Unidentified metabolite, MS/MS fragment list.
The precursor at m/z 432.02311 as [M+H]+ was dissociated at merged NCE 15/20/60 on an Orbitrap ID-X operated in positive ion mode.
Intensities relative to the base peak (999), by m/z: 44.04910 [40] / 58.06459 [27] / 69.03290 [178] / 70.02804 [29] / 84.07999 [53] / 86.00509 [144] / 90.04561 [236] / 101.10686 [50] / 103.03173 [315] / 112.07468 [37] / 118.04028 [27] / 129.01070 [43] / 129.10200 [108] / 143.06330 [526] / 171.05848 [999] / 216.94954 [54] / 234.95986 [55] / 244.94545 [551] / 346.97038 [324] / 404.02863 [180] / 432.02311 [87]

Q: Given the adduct [M+H]+, what is the neutral mass? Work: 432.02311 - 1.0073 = 431.0158 Da.
Elemental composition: C15H18IN3O2S, -1.4 ppm, RDBE 8.
Interpreting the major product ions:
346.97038 C11H12IN2OS+, loss of C4H7NO
244.94545 C8H6IO+, loss of C7H13N3OS
171.05848 C7H11N2OS+, loss of C8H8INO
143.06330 C6H11N2S+, loss of C9H8INO2
103.03173 C3H7N2S+, loss of C12H12INO2
Observed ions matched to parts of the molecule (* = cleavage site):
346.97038 *CCN(*)C(=S)NC(=O)c1ccc(C)c(I)c1
244.94545 *C(=O)c1ccc(C)c(I)c1
171.05848 *C(=S)N1CCNC(=O)C1CC
What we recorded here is N-(2-ethyl-3-oxopiperazine-1-carbonothioyl)-3-iodo-4-methylbenzamide, with formula C15H18IN3O2S and SMILES CCC1C(=O)NCCN1C(=S)NC(=O)c1ccc(C)c(I)c1.
Stereochemistry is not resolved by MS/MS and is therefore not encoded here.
